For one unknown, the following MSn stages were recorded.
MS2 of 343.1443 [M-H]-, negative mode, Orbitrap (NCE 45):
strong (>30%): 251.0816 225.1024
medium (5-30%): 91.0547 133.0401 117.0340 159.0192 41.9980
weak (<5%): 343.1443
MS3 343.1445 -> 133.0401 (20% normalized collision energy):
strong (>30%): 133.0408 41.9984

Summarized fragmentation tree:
C22H19N2O2- -(C15H14O)-> C7H5N2O-
Formula: C22H20N2O2
Smiles: Cc1ccccc1C(=O)Nc1cccc(NC(=O)Cc2ccccc2)c1
